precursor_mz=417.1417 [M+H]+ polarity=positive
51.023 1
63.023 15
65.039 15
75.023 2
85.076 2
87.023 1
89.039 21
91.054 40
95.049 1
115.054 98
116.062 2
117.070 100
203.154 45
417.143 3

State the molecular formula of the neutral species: C20H24N4O2S2. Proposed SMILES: NS(=O)(=O)c1ccc(NC(=S)N2CCN(CC=Cc3ccccc3)CC2)cc1. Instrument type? Orbitrap ID-X, MSn scans merged into one pseudo-MS2. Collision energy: merged NCE 15/20/40/60.
